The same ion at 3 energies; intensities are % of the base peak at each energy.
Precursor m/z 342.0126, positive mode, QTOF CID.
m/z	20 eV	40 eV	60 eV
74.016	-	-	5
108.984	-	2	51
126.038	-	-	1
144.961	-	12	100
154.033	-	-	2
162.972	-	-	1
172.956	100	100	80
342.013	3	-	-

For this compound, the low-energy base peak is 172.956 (C7H3Cl2O+) and the high-energy base peak is 144.961 (C6H3Cl2+).
Q: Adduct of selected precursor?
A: [M+H]+
Q: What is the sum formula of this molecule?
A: C15H13Cl2NO2S
Q: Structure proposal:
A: c1(SC)ccc(NC(=O)c2c(Cl)cccc2Cl)c(OC)c1
Q: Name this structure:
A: 2,6-dichloro-N-[2-methoxy-4-(methylsulfanyl)phenyl]benzamide
